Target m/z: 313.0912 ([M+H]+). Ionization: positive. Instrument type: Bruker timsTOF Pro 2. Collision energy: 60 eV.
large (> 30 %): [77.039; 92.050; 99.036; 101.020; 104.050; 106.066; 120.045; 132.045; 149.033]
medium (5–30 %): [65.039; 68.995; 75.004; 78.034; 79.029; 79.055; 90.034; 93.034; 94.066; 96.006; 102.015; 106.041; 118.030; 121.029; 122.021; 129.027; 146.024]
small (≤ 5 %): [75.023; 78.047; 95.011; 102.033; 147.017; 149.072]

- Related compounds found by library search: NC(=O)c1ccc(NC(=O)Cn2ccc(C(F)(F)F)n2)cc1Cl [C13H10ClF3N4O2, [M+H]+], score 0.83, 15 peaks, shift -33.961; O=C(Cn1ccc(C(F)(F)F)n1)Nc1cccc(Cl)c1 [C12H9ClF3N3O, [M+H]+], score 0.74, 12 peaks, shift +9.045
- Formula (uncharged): C13H11F3N4O2
- Degree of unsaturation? 9
- Annotation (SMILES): NC(=O)c1ccc(NC(=O)Cn2ccc(C(F)(F)F)n2)cc1
- Which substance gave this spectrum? 4-{2-[3-(trifluoromethyl)-1H-pyrazol-1-yl]acetamido}benzamide
